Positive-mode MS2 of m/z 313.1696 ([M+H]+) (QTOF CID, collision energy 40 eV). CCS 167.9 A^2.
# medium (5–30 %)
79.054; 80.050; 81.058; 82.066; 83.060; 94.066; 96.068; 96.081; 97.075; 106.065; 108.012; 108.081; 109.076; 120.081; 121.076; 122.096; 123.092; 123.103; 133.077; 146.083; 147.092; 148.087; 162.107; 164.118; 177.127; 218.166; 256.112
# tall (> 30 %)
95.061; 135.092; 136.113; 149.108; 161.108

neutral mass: 312.1620
precursor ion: C14H25N4O2S+
fragments: 161.108 C10H13N2+; 149.108 C9H13N2+; 136.113 C9H14N+; 135.092 C8H11N2+; 95.061 C5H7N2+
formula: C14H24N4O2S
rdbe: 5
groups: tertiary amine; sulfonamide; piperidine; pyrazole
smiles: Cn1nccc1C1C(CNS(C)(=O)=O)CCCN1C1CC1
name: N-{[(2R,3S)-1-cyclopropyl-2-(1-methyl-1H-pyrazol-5-yl)piperidin-3-yl]methyl}methanesulfonamide
